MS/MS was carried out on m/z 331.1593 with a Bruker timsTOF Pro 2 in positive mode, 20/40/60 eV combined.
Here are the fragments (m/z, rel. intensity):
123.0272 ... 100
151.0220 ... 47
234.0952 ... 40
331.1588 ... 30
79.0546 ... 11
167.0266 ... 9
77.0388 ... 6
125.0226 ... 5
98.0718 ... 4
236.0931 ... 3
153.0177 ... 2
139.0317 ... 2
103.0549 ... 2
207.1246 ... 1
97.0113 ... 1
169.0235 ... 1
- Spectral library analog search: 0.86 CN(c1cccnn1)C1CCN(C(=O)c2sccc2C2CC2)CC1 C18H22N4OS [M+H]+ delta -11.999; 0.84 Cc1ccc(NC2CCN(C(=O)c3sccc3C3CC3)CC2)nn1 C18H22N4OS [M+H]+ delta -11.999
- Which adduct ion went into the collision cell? [M+H]+
- Formulas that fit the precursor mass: C14H23FN4O2S (-1.7 ppm), C17H22N4OS (+1.8 ppm), C22H19FN2 (-3.6 ppm); 46 CHNOPSFCl formulas within 10 ppm
- Deduce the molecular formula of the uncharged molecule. C17H22N4OS
- Which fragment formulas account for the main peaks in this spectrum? 234.0952 C13H16NOS+; 151.0220 C8H7OS+; 123.0272 C7H7S+
- Which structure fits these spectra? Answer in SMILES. Cc1nc(C)n(C2CCCN(C(=O)c3sccc3C3CC3)C2)n1
